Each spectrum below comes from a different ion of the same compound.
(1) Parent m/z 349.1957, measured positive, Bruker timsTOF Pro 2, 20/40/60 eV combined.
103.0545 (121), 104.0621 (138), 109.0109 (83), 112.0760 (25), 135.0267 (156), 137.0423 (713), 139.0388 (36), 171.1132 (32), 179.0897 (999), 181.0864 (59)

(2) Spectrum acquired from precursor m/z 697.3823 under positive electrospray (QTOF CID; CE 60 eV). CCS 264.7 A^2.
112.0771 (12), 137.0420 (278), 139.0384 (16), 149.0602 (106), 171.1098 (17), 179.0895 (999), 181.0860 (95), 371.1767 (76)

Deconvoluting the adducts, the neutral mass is 348.1884 from 349.1957 as [M+H]+, 348.1875 from 697.3823 as [2M+H]+.
1. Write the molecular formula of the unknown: C19H28N2O2S
2. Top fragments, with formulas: from the [M+H]+ precursor, 179.0897 C11H15S+, 137.0423 C8H9S+, 135.0267 C8H7S+, 104.0621 C8H8+, 103.0545 C8H7+
3. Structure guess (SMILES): CC(=O)N1CCC(C(=O)NC(C)c2ccc(SC(C)C)cc2)CC1
4. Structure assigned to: 1-acetyl-N-{1-[4-(propan-2-ylsulfanyl)phenyl]ethyl}piperidine-4-carboxamide
